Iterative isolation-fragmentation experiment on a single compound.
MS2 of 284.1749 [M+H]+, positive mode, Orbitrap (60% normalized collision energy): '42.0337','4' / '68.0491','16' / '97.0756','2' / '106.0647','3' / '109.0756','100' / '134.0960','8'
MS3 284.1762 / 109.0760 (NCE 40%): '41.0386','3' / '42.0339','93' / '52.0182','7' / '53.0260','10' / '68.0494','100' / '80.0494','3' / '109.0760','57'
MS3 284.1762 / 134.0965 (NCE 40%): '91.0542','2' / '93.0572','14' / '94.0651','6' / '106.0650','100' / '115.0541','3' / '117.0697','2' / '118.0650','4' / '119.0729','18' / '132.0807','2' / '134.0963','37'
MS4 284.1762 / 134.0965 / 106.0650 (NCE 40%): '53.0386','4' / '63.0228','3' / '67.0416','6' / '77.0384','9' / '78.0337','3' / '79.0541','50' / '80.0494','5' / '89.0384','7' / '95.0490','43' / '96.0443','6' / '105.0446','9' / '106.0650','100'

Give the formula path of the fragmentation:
C17H22N3O+, minus C11H13NO gives C6H9N2+
C17H22N3O+, minus C8H10N2O gives C9H12N+, minus C2H4 gives C7H8N+
Formula	C17H21N3O
Smiles	Cc1n[nH]c(C)c1CCC(=O)N1CC(C)c2ccccc21
